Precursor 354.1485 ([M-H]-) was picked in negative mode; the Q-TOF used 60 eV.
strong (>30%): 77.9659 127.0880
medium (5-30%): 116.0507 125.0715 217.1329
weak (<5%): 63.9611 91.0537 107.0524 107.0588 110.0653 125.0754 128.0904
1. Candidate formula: C16H25N3O4S
2. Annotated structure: CCOCc1ccccc1CNC(=O)C1CCN(S(N)(=O)=O)CC1
